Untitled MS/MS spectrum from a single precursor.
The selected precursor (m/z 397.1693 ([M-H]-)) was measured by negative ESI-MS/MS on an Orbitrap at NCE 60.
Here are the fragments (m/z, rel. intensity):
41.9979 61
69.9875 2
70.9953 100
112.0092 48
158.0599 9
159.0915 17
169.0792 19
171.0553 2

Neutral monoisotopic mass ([M-H]-): 397.1693 + 1.0073 = 398.1766 Da
Neutral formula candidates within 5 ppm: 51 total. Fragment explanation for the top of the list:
C16H26F4N4OS +0.6 ppm, 96%
C14H23FN10OS +1.2 ppm, 100%
C11H24F2N10O2S -1.7 ppm, 96%
C21H26N4O2S -2.7 ppm, 100%
C12H28FN8O2PS -3.0 ppm, 97%
Tied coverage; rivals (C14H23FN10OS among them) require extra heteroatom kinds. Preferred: C21H26N4O2S, -2.7 ppm, RDBE 11.
The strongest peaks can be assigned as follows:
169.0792 C8H13N2S-, loss of C13H12N2O2
159.0915 C10H11N2-, loss of C11H14N2O2S
112.0092 C4H4N2S-, loss of C17H21N2O2
41.9979 CNO-, loss of C20H25N3OS; cyanate
Fragment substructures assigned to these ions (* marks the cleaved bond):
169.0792 *c1sc(N(*)CC(C)C)nc1C
159.0915 *NCCc1c[nH]c2ccccc12
What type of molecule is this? Indoles and derivatives / Indoles
The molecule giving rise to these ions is CC(=O)N(CC(C)C)c1nc(C)c(C(=O)NCCc2c[nH]c3ccccc23)s1 (C21H26N4O2S).
